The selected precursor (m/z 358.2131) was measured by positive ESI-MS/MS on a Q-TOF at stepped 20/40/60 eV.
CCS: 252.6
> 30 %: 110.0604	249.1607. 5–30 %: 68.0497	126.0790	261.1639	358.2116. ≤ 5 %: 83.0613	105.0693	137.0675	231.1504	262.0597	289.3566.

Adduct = [M+H]+
Formula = C20H27N3O3
Smiles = Cc1cccc(OCC(=O)N2CCN(Cc3c(C)noc3C)CC2)c1C
